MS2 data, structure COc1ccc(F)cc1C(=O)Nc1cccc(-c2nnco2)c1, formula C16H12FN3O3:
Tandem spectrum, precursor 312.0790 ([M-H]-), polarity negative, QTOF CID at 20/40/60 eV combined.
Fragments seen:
strong (>30%): 95.031 [C6H4F-] 143.025 [C8H3N2O-] 269.073 312.079 [C16H11FN3O3-]
medium (5-30%): 186.031 [C9H4N3O2-]
weak (<5%): 125.041 [C7H6FO-]
CCS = 173.0
